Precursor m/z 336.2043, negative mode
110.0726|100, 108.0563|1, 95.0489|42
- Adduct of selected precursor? [M-H]-
- Formulas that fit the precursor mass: C16H27N5O3 (+0.6 ppm), C14H24FN9 (-6.8 ppm), C13H31N5O3S (-9.4 ppm); 16 CHNOPSFCl formulas within 10 ppm
- Determine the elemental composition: C16H27N5O3
- Proposed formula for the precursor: C16H26N5O3-
- Going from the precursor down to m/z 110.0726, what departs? C11H18N2O3
- Top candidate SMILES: Cc1cc(NC(=O)NCC(C2CCOC2)N2CCOCC2)n(C)n1
- Instrument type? Bruker timsTOF Pro 2
- Collision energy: 40 eV
- Collision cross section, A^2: 188.9
